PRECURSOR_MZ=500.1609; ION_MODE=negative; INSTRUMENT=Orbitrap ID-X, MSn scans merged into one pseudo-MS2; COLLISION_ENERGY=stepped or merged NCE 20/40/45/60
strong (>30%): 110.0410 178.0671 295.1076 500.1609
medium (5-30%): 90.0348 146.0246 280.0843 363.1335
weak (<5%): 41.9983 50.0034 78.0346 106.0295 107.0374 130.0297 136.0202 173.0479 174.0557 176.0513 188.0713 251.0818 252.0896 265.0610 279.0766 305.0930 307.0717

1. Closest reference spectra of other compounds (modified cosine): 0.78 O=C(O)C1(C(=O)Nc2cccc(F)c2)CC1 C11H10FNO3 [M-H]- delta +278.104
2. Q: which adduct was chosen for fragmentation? [M-H]-
3. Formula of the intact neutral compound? C28H24FN3O5
4. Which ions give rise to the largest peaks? 363.1335 C21H19N2O4-; 295.1076 C17H15N2O3-; 280.0843 C16H12N2O3-; 178.0671 C10H9FNO-; 110.0410 C6H5FN-
5. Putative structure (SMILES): c1cc(F)ccc1NC(=O)C1(C(=O)Nc2ccc(Oc3ccnc4cc(OC)c(OC)cc34)cc2)CC1
6. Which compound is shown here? Cabozantinib
